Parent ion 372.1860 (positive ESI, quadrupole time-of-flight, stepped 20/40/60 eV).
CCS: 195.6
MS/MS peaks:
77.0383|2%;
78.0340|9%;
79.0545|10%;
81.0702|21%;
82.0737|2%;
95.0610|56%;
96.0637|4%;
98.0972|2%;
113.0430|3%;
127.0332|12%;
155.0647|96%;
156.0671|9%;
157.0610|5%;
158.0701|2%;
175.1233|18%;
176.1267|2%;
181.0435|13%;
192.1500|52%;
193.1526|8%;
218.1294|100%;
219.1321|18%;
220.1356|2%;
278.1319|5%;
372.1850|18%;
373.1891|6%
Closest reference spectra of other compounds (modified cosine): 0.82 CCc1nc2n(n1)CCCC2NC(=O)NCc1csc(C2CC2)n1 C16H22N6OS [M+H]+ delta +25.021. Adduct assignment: [M+H]+. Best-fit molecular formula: C19H25N5OS. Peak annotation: 218.1294 C12H16N3O+, 192.1500 C11H18N3+, 181.0435 C8H9N2OS+, 175.1233 C11H15N2+, 155.0647 C7H11N2S+, 127.0332 C5H7N2S+, 95.0610 C5H7N2+, 81.0702 C6H9+. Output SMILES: O=C(Nc1nc2c(s1)CCCC2)NC1CCC(Nc2ccccn2)CC1.
